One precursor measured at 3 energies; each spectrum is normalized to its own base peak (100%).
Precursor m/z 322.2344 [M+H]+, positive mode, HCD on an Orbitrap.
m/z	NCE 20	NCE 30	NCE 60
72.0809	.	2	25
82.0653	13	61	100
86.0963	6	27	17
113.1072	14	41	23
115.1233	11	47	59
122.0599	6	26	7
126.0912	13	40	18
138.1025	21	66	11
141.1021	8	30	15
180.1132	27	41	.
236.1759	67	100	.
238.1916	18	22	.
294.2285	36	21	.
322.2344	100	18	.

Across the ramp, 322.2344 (C15H28N7O+) is the base peak at the low end and 82.0653 (C5H8N+) at the high end.
Which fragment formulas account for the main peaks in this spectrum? 238.1916 C13H24N3O+; 236.1759 C13H22N3O+; 141.1021 C7H13N2O+; 126.0912 C7H12NO+; 122.0599 C7H8NO+; 115.1233 C6H15N2+; 113.1072 C6H13N2+; 86.0963 C5H12N+
Elemental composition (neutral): C15H27N7O
Structure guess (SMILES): CCN1CCN(C(=O)CC2CCN(c3nnnn3C)CC2)CC1
